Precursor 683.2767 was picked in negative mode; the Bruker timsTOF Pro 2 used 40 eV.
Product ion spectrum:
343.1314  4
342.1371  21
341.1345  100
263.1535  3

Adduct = [2M-H]-
Formula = C16H23FN2O3S
Rdbe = 6
Groups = amide, sulfonamide, benzene ring, aryl fluoride
Smiles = CC(NS(C)(=O)=O)C(=O)NC(c1cccc(F)c1)C1CCCC1
